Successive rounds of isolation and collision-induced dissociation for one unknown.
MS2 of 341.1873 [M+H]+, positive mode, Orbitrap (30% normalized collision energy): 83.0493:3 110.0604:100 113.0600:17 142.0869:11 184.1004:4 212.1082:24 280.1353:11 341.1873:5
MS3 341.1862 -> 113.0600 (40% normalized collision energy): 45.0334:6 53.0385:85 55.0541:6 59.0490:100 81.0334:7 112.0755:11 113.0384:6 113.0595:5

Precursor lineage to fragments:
C20H25N2O3+ -(C14H16N2O)-> C6H9O2+
Formula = C20H24N2O3
Smiles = c1cc(NC(=O)C2(COC)CCNC2)ccc1Oc1ccc(C)cc1
